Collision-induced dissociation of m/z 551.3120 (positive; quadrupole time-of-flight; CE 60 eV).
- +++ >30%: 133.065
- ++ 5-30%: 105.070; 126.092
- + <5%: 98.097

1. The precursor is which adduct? [2M+H]+
2. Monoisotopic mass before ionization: 275.1521
3. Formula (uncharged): C16H21NO3
4. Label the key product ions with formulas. 133.065 C9H9O+; 126.092 C7H12NO+; 105.070 C8H9+
5. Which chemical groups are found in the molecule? ester, lactam, benzene ring
6. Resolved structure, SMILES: c1(C(=O)OCC2CC(=O)N(CC)C2)cccc(C)c1C
7. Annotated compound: (1-ethyl-5-oxopyrrolidin-3-yl)methyl 2,3-dimethylbenzoate
